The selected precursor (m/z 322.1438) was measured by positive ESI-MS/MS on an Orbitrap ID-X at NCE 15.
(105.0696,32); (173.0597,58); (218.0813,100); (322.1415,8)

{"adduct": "[M+H]+", "candidate_formulas": "C20H19NO3 (+0.1 ppm), C12H21ClFN5O2 (-0.8 ppm), C8H19F4N7S (+2.0 ppm), C9H22ClF2N5O3 (-4.4 ppm); 21 CHNOPSFCl formulas within 5 ppm", "formula": "C20H19NO3", "fragments": "218.0813 C12H12NO3+, 173.0597 C11H9O2+, 105.0696 C8H9+", "smiles": "c1ccccc1C(C)N1C(=O)C(O)=C(C(C)=O)C1c1ccccc1"}
